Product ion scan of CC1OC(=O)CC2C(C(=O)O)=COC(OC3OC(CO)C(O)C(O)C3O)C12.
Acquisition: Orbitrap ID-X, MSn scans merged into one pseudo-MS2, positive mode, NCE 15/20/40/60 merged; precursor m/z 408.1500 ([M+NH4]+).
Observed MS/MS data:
51.0230	11	C4H3+
67.0542	20	C5H7+
77.0385	29	C6H5+
91.0542	9	C7H7+
95.0491	62	C6H7O+
109.0648	8	C7H9O+
123.0441	27	C7H7O2+
125.0233	71	C6H5O3+
137.0598	8	C8H9O2+
141.0548	13	C7H9O3+
151.0391	51	C8H7O3+
165.0549	15	C9H9O3+
167.0341	11	C8H7O4+
193.0499	9	C10H9O4+
211.0605	68	C10H11O5+
229.0710	100	C10H13O6+
